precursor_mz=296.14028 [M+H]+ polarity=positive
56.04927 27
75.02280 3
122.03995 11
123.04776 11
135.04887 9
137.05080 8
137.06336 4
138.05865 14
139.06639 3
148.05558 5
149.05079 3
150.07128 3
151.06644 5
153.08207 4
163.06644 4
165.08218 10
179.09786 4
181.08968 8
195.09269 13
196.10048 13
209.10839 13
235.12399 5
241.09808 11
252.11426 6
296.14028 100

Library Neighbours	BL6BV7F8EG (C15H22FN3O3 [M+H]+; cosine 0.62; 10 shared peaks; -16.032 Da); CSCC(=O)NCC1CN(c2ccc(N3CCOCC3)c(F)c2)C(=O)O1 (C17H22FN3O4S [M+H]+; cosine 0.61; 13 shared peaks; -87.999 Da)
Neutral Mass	295.1332
Formula	C14H18FN3O3
Fragments	209.10839 C11H14FN2O+; 196.10048 C10H13FN2O+; 195.09269 C10H12FN2O+; 138.05865 C7H7FN2+; 56.04927 C3H6N+
Smiles	NCC1CN(c2ccc(N3CCOCC3)c(F)c2)C(=O)O1
Instrument	Orbitrap ID-X, MSn scans merged into one pseudo-MS2
Collision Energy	stepped or merged NCE 20/40/45/60
